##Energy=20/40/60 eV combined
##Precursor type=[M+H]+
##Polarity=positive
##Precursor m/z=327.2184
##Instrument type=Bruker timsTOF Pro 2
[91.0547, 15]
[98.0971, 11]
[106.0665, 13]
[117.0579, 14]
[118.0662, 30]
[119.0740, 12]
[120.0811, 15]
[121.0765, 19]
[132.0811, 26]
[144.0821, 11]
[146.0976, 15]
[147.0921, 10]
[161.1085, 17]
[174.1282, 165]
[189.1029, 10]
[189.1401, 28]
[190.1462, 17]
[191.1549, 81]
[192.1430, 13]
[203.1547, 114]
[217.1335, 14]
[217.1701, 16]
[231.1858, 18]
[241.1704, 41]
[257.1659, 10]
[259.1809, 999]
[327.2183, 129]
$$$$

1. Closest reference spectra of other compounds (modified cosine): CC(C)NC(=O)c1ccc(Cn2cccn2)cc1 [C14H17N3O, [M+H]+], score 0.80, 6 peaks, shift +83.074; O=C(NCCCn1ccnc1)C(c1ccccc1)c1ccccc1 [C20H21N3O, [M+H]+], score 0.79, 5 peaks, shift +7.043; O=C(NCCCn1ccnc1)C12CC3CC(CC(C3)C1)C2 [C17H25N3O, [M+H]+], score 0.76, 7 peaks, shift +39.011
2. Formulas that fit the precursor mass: C19H26N4O (+1.4 ppm), C19H34S2 (+2.9 ppm), C13H28F2N4O3 (-5.6 ppm); 21 CHNOPSFCl formulas within 10 ppm
3. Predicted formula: C19H26N4O
4. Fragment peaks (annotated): 259.1809 C16H23N2O+, 241.1704 C16H21N2+, 203.1547 C13H19N2+, 191.1549 C12H19N2+, 174.1282 C12H16N+
5. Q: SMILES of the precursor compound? O=C(CCCn1ccnc1)Nc1cccc(N2CCCCCC2)c1
